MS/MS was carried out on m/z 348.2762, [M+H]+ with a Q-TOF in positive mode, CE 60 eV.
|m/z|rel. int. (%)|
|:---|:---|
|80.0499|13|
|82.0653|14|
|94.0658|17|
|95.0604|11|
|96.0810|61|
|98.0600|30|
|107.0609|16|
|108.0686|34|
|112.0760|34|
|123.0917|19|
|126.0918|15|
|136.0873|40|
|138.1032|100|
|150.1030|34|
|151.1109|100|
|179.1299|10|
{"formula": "C19H33N5O", "smiles": "Cc1cc(CN2CCC(C(=O)NC(C)C(C)C)CC2)nc(N(C)C)n1"}
